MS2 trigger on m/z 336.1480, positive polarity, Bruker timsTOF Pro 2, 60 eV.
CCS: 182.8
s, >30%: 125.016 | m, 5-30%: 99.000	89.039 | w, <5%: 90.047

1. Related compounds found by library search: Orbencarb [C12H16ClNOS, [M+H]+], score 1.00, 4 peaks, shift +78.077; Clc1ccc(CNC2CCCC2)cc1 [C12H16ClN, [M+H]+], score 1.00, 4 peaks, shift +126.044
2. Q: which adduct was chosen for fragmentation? [M+H]+
3. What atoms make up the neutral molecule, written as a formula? C17H22ClN3O2
4. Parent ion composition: C17H23ClN3O2+
5. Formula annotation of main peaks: 125.016 C7H6Cl+, 89.039 C7H5+
6. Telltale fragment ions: 125.016 = chlorobenzyl
7. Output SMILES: O=C1CCC(C(=O)NC2CCN(Cc3ccc(Cl)cc3)CC2)N1
